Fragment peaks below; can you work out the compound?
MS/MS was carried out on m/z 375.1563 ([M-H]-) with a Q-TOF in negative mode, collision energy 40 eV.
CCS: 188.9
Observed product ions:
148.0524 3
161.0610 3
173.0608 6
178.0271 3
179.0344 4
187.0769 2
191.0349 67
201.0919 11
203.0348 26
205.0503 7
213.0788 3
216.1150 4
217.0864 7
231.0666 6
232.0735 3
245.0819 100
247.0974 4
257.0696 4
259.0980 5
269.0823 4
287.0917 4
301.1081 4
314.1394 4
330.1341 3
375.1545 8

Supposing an [M-H]- ion, M works out to 375.1563 + 1.0073 = 376.1636 Da.
10 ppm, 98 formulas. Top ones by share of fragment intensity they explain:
C19H24N2O6 +0.4 ppm, 100%
C17H26F2N2O3S +0.9 ppm, 99%
C11H27F2N6O2PS +3.7 ppm, 98%
The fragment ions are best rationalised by C19H24N2O6 (delta +0.4 ppm, RDBE 9).
Interpretation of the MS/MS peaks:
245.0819 C14H13O4-, loss of C5H10N2O2
217.0864 C13H13O3-, loss of C6H10N2O3
205.0503 C11H9O4-, loss of C8H14N2O2
201.0919 C13H13O2-, loss of C6H10N2O4
191.0349 C10H7O4-, loss of C9H16N2O2
Note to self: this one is C(C=C(C)CCC(=O)NCC(N)=O)c1c(O)c2c(c(C)c1OC)COC2=O, C19H24N2O6.
